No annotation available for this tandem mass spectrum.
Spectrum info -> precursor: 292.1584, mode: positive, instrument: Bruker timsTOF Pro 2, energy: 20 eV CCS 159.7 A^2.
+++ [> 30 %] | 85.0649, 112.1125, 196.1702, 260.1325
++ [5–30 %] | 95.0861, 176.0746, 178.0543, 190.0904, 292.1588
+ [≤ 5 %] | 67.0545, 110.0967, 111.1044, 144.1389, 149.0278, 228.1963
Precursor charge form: [M+H]+. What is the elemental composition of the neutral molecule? C13H25NO4S. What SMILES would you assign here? COCC1CCCN(S(=O)(=O)CC2CCCO2)CC1.
